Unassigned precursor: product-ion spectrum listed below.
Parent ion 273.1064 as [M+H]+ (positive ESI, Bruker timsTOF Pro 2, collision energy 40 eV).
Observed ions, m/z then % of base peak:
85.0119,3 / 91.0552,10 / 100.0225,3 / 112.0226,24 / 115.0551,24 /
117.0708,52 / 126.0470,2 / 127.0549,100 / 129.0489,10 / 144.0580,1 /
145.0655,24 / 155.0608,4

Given [M+H]+, one obtains M = 273.1064 - 1.0073 = 272.0991 Da.
Considering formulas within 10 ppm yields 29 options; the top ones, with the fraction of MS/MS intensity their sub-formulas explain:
C12H17FN2O2S -1.3 ppm, 98%
C15H16N2OS +2.9 ppm, 100%
C17H17ClO +8.6 ppm, 87%
C8H13FN8S +8.6 ppm, 100%
C16H17O2P +9.2 ppm, 87%
Fragment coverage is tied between C15H16N2OS and C8H13FN8S; the assignment is C15H16N2OS (+2.9 ppm, RDBE 9).
Here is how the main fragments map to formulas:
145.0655 C10H9O+, loss of C5H8N2S
129.0489 C5H9N2S+, loss of C10H8O
127.0549 C10H7+, loss of C5H10N2OS
117.0708 C9H9+, loss of C6H8N2OS
115.0551 C9H7+, loss of C6H10N2OS
112.0226 C5H6NS+, loss of C10H11NO
100.0225 C4H6NS+, loss of C11H11NO
91.0552 C7H7+, loss of C8H10N2OS; benzyl/tropylium
Fragment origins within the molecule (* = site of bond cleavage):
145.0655 *C(=O)C1CC1c1ccccc1
129.0489 *NCCc1cscn1
117.0708 *C1CC1c1ccccc1
115.0551 *C1CC1c1ccccc1
So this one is 2-phenyl-N-[2-(1,3-thiazol-4-yl)ethyl]cyclopropane-1-carboxamide, C15H16N2OS, with SMILES O=C(NCCc1cscn1)C1CC1c1ccccc1.
